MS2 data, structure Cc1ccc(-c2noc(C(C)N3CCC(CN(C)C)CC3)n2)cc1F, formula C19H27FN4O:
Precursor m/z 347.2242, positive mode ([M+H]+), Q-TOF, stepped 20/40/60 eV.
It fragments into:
DOMINANT (over 30%):
302.167 [C17H21FN3O+] 124.112 [C8H14N+]
INTERMEDIATE (5 to 30%):
272.114 266.016 244.104 243.095 [C14H12FN2O+] 177.079 169.171 [C10H21N2+] 165.083 [C9H10FN2+] 165.078 109.045 [C7H6F+] 105.034 95.075
MINOR (up to 5%):
305.177 159.090 [C10H11N2+]
Collision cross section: 184.8
